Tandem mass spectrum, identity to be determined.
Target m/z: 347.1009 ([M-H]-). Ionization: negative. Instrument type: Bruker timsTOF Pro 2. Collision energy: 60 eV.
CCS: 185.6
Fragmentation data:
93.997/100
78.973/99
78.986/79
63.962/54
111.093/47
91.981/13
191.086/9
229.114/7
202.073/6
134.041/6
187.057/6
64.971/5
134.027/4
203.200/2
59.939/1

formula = C15H22ClFN2O2S
smiles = c1(C(C)N2CCC(CNS(C)(=O)=O)CC2)ccc(F)c(Cl)c1
